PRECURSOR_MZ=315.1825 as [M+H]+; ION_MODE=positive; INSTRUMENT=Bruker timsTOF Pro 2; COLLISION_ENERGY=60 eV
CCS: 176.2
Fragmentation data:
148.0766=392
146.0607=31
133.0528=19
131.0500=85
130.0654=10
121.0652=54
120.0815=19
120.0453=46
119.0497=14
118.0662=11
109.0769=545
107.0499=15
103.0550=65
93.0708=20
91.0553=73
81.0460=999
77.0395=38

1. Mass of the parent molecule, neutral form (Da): 314.1743
2. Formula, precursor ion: C17H23N4O2+
3. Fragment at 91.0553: C7H7+
4. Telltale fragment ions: 91.0553 = benzyl/tropylium, 77.0395 = phenyl
5. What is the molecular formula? C17H22N4O2
6. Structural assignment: c1cccc2c1OCCNC2C(=O)N(C)Cc1cnn(CC)c1
7. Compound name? N-[(1-ethyl-1H-pyrazol-4-yl)methyl]-N-methyl-2,3,4,5-tetrahydro-1,4-benzoxazepine-5-carboxamide
